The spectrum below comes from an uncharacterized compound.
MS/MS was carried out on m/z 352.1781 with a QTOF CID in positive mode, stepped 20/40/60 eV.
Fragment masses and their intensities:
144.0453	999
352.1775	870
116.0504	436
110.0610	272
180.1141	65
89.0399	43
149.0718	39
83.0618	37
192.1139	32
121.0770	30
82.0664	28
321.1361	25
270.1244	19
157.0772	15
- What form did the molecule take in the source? [M+H]+
- Which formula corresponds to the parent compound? C19H21N5O2
- Annotated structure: C(NC(=O)c1ccc2cc[nH]c2c1)C1CC(=O)N(C)C1c1nccn1C
- Which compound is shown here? N-{[(2R,3S)-1-methyl-2-(1-methyl-1H-imidazol-2-yl)-5-oxopyrrolidin-3-yl]methyl}-1H-indole-6-carboxamide
